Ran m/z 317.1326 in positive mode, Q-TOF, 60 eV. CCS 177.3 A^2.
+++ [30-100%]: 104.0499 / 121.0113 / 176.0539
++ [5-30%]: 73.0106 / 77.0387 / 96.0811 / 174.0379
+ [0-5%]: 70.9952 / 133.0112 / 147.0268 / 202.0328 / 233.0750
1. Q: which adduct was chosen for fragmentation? [M+H]+
2. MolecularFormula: C17H20N2O2S
3. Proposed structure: Cc1nc(-c2ccccc2)sc1C(=O)N(C)C1CCCC1O
